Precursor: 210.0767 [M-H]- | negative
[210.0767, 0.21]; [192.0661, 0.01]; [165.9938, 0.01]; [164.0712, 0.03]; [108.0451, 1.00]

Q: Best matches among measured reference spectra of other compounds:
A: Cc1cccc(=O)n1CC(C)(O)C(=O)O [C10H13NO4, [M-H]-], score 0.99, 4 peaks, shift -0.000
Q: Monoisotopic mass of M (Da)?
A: 211.0845
Q: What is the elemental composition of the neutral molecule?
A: C10H13NO4
Q: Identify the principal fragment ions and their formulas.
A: 108.0451 C6H6NO-
Q: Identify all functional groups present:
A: carboxylic acid; alcohol; pyridine
Q: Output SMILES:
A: C(=O)(O)C(C)(O)Cn1ccc(C)cc1=O
Q: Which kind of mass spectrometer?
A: Orbitrap ID-X
Q: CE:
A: NCE 20%
